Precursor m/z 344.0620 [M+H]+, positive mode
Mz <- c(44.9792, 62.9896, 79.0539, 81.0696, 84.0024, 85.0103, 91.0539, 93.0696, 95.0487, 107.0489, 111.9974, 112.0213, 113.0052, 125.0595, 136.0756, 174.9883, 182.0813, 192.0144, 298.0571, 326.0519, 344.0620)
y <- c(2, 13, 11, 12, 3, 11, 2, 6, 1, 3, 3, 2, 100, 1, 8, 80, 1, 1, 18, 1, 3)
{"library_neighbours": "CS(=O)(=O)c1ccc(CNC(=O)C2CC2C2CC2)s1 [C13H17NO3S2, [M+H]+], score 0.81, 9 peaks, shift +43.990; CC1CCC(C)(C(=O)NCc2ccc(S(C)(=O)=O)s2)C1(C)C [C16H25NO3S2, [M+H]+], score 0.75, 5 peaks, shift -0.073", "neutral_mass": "343.0548", "formula": "C14H17NO5S2", "fragments": "298.0571 C13H16NO3S2+; 174.9883 C6H7O2S2+; 136.0756 C8H10NO+; 93.0696 C7H9+; 85.0103 C4H5S+; 81.0696 C6H9+; 79.0539 C6H7+; 62.9896 CH3OS+", "neutral_losses": "CH2O2 (formic acid (or H2O + CO)) to 298.0571", "smiles": "CS(=O)(=O)c1ccc(CNC(=O)C2(C(=O)O)CC=CCC2)s1", "instrument": "Orbitrap ID-X", "collision_energy": "NCE 20/30/60 merged"}
